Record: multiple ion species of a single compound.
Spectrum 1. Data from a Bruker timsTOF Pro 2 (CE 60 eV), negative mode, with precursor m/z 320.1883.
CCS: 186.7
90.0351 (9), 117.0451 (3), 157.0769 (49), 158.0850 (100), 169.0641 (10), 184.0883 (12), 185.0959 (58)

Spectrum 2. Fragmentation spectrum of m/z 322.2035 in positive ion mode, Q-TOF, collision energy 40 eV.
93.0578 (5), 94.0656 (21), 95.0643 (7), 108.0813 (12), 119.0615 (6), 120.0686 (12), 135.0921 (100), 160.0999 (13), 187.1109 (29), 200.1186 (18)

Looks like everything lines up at 321.1956 from 320.1883 as [M-H]-; 321.1962 from 322.2035 as [M+H]+ neutral.
{"formula": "C19H23N5", "fragments": "from the [M-H]- precursor, 185.0959 C11H11N3-, 184.0883 C11H10N3-, 169.0641 C10H7N3-, 158.0850 C10H10N2-, 157.0769 C10H9N2-", "smiles": "Cc1nc(-c2cccc(NCc3cn(C)nc3C3CC3)c2)[nH]c1C"}
